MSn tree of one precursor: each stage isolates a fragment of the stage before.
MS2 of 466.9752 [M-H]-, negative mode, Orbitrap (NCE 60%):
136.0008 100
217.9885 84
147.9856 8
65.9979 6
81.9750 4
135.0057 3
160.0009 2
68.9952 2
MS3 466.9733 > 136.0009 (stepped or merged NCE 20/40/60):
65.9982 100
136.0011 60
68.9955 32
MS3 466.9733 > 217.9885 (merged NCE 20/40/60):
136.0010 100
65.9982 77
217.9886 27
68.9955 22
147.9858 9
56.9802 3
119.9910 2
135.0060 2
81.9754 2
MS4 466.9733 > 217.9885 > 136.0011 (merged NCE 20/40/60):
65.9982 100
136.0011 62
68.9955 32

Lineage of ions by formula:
C16H11ClF3N2O5S2- -(C12H10ClNO4S2)-> C4HF3NO-
Molecular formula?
C16H12ClF3N2O5S2
Structure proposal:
COc1cc(Cl)c(NS(=O)(=O)c2cc(-c3cc(C(F)(F)F)on3)cs2)c(OC)c1
